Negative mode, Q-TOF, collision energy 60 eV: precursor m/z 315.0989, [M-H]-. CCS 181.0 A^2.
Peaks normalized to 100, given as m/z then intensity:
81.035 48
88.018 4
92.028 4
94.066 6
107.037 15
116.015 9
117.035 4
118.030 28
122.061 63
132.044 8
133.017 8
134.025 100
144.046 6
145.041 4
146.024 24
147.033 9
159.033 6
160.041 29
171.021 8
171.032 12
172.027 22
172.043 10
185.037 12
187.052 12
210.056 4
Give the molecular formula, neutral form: C16H16N2O5
Give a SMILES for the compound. COc1cc(NC(=O)c2oc(C3CC3)nc2C)ccc1C(=O)O
